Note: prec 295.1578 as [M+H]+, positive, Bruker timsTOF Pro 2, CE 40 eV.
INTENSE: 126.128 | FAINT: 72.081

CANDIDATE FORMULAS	C12H24FN2O3P (-1.1 ppm), C16H23ClN2O (+2.2 ppm), C15H28Cl2O (-4.1 ppm), C9H17F3N8 (-7.8 ppm), C11H20F6N2 (-8.7 ppm); 22 CHNOPSFCl formulas within 10 ppm
FORMULA	C16H23ClN2O
NAME	2-(azepan-1-yl)-N-[(4-chlorophenyl)methyl]propanamide
SMILES	CC(C(=O)NCc1ccc(Cl)cc1)N1CCCCCC1
